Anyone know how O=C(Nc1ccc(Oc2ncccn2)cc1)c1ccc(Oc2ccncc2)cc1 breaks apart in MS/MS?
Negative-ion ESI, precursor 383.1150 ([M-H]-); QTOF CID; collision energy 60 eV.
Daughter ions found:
          mass    rel_int [%]     Annotation
--------------------------------------------
        94.030            100        C5H4NO-
       134.025              6       C7H4NO2-
       170.062              6       C11H8NO-
CCS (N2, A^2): 207.6
